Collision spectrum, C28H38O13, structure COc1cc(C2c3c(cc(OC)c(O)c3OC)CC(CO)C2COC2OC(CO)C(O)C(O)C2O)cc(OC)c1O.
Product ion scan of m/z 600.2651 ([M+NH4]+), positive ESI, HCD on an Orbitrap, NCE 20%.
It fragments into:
153.018=0.11  249.112=1.00  251.128=0.05  267.123=0.16  299.077=0.02.
